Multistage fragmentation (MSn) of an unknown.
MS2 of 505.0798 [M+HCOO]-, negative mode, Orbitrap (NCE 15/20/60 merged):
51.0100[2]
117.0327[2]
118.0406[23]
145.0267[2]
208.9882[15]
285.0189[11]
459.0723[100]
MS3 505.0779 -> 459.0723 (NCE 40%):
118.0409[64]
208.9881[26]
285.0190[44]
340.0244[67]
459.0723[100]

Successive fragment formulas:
C22H16F3N4O5S- -(CH2O2)-> C21H14F3N4O3S-
Give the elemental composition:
C21H15F3N4O3S
Likely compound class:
Trifluoromethylbenzenes
Structure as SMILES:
c1cc(CNC(=O)c2cnc3[nH]ncc3c2)ccc1S(=O)(=O)c1cccc(C(F)(F)F)c1
